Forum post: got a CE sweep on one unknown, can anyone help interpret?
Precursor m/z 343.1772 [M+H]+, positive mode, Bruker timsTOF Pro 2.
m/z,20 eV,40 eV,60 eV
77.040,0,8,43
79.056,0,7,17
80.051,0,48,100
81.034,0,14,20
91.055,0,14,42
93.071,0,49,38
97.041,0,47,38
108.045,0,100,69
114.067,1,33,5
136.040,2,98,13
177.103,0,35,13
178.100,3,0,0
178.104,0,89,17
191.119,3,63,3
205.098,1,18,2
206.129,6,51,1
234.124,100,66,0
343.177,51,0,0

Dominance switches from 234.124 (C12H16N3O2+) to 80.051 (C5H6N+) across the collision energy range.
{"fragments": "234.124 C12H16N3O2+, 206.129 C11H16N3O+, 205.098 C11H13N2O2+, 191.119 C11H15N2O+, 177.103 C10H13N2O+, 136.040 C7H6NO2+, 108.045 C6H6NO+, 97.041 C4H5N2O+", "formula": "C18H22N4O3", "smiles": "C1C2CCCC2(c2nnc(CC)o2)CN1C(=O)c1ocnc1C1CC1"}
